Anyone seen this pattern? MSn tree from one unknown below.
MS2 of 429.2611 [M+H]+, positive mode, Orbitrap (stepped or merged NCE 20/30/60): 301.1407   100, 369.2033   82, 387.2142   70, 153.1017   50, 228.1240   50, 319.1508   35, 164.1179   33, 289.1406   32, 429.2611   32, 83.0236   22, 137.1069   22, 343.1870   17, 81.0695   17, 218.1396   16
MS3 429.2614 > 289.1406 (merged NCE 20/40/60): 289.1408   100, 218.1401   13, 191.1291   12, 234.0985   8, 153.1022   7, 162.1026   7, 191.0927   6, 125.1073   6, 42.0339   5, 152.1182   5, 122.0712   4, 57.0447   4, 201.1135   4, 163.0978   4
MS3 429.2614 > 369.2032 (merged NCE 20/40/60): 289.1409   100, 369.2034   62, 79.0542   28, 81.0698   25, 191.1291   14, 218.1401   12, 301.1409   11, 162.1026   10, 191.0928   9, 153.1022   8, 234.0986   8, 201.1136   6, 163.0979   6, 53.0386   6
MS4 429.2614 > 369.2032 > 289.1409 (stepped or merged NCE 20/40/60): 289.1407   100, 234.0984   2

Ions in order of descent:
C22H33N6O3+ -(C9H16O)-> C13H17N6O2+
C22H33N6O3+ -(C3H8O)-> C19H25N6O2+ -(C6H8)-> C13H17N6O2+
{"formula": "C22H32N6O3", "smiles": "CC(C)(C)C(=O)Cn1c(=O)c2c(nc(-n3nc(CC)cc3CC)n2C(C)C)n(C)c1=O"}
